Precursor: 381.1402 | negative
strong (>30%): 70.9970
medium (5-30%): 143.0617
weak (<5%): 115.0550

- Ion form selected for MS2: [M-H]-
- MolecularFormula: C20H22N4O2S
- Note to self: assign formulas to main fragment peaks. 143.0617 C9H7N2-
- Propose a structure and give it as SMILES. c1(C2CCCOC2)nc(C)c(C(=O)NCc2ccc(-c3ccn[nH]3)cc2)s1
- Which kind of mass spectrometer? Bruker timsTOF Pro 2
- CE: 60 eV
- CCS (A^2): 207.2
